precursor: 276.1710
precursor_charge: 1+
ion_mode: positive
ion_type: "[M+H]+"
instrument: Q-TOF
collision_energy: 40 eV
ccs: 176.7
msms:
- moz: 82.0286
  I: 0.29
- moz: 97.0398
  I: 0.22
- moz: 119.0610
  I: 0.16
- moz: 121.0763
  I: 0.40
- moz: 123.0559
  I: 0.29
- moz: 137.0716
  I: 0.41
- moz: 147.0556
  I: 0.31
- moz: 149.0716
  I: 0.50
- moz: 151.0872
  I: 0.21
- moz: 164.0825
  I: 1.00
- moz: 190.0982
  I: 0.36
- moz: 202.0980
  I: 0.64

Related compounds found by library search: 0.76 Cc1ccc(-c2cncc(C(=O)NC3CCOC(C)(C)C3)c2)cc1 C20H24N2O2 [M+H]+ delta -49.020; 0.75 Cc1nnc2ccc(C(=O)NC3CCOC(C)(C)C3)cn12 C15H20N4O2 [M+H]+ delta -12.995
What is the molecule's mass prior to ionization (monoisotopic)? 275.1634
Elemental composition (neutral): C15H21N3O2
In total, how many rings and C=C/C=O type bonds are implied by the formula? 7
Functional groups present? amide; pyrimidine
What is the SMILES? CC1(C)CC(NC(=O)c2cnc(C3CC3)nc2)CCO1
Assigned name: 2-cyclopropyl-N-(2,2-dimethyloxan-4-yl)pyrimidine-5-carboxamide
